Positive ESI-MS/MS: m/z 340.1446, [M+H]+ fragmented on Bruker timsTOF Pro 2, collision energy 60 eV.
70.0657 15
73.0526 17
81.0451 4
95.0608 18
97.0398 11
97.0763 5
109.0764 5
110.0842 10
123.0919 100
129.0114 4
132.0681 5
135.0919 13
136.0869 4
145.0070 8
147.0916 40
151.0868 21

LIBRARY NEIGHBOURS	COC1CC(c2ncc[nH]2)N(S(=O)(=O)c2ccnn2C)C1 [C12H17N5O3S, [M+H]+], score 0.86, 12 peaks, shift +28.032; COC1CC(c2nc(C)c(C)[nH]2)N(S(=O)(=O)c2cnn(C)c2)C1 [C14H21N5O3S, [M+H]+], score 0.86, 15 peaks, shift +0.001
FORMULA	C14H21N5O3S
FRAGMENTS	151.0868 C8H11N2O+; 147.0916 C9H11N2+; 123.0919 C7H11N2+
DIAGNOSTIC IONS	70.0657 = pyrrolinium (proline/pyrrolidine immonium)
SMILES	COC1CC(c2nc(C)c(C)[nH]2)N(S(=O)(=O)c2ccnn2C)C1
